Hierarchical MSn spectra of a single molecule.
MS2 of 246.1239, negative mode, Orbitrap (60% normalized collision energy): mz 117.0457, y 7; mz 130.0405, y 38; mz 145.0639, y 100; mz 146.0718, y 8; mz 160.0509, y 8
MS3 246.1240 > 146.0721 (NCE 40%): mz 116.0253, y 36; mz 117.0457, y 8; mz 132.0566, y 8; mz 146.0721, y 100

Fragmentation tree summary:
C13H16N3O2- -(C5H8O2)-> C8H8N3-
1. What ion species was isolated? [M-H]-
2. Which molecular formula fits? C13H17N3O2
3. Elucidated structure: Cc1cc(C(=O)O)c2c(C)nn(C(C)(C)C)c2n1
